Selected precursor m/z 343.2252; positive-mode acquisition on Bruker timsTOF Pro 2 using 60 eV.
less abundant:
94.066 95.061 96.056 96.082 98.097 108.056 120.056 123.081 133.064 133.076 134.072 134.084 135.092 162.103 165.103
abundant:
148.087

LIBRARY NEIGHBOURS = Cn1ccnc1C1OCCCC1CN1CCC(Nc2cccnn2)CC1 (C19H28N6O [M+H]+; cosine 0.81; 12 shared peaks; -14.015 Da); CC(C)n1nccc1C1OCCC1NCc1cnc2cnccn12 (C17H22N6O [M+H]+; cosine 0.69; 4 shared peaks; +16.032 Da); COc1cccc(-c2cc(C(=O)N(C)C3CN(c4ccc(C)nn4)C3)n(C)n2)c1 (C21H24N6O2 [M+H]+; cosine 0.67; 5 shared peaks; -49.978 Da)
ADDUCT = [M+H]+
NEUTRAL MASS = 342.2168
FORMULA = C18H26N6O
PRECURSOR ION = C18H27N6O+
FRAGMENTS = 165.103 C9H13N2O+, 162.103 C9H12N3+, 148.087 C8H10N3+, 134.072 C7H8N3+, 120.056 C6H6N3+, 98.097 C6H12N+, 96.082 C6H10N+, 96.056 C4H6N3+
GROUPS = tertiary amine, piperidine, imidazole
SMILES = Cn1ccnc1C1OCCC1CN1CCC(Nc2cccnn2)CC1
